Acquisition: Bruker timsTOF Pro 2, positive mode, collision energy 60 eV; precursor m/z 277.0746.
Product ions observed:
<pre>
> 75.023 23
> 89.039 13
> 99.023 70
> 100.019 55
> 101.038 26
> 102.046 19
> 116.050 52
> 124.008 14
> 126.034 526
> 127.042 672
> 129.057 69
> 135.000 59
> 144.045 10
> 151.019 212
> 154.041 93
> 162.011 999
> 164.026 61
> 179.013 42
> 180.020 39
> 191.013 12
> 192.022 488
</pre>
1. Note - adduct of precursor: [M+H]+
2. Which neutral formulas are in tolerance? C8H17FO7S (-2.1 ppm), C14H13ClN2O2 (+2.8 ppm), C7H10ClFN8O (+8.4 ppm), C11H17ClN2O2S (-9.4 ppm); 44 CHNOPSFCl formulas within 10 ppm
3. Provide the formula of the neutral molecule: C14H13ClN2O2
4. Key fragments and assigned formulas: 192.022 C10H7ClNO+, 180.020 C9H7ClNO+, 164.026 C9H7ClN+, 162.011 C9H5ClN+, 129.057 C9H7N+, 127.042 C9H5N+, 126.034 C9H4N+, 116.050 C8H6N+
5. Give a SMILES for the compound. O=C(COc1ccc(Cl)c2cccnc12)NC1CC1
